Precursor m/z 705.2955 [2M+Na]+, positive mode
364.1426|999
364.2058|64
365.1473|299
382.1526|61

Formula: C19H20FN3O2
Rdbe: 11
Instrument: Bruker timsTOF Pro 2
Collision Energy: 40 eV
Ccs: 247.7
